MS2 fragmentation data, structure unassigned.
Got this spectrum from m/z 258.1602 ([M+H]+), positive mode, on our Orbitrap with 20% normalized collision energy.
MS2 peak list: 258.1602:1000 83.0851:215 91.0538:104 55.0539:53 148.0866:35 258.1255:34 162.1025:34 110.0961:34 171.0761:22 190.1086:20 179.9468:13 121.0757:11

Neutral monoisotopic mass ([M+H]+): 258.1602 - 1.0073 = 257.1529 Da
Candidates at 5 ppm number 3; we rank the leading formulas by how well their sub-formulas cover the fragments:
C15H19N3O +0.4 ppm, 90%
C12H20FN3O2 -4.0 ppm, 77%
C7H21ClFN7 -0.7 ppm, 0%
Fragment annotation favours C15H19N3O, with a +0.4 ppm error and RDBE of 8.
Key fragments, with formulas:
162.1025 C9H12N3+, loss of C6H8O
148.0866 C8H10N3+, loss of C7H10O
110.0961 C7H12N+, loss of C8H8N2O
91.0538 C7H7+, loss of C8H13N3O
83.0851 C6H11+, loss of C9H9N3O
55.0539 C4H7+, loss of C11H13N3O
These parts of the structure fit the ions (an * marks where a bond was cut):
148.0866 *Nc1cnc2c(C)cccn12
83.0851 *C(C)C1CCC1
55.0539 *C1CCC1
The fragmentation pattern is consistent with Cc1cccn2c(NC(=O)C(C)C3CCC3)cnc12, formula C15H19N3O.
